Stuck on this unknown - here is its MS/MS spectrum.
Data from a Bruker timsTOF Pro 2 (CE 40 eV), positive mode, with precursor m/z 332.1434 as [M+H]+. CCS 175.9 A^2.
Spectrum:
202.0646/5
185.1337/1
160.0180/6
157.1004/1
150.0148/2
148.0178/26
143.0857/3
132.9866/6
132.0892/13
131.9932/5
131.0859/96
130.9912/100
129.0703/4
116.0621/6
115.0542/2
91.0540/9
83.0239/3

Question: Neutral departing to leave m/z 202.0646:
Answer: C10H10
Question: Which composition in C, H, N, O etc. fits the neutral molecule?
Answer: C17H21N3O2S
Question: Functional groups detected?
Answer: sulfonamide, benzene ring, pyrazole
Question: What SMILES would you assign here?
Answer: C1CCC1n1cc(S(=O)(=O)NC2CCc3cc(C)ccc32)cn1
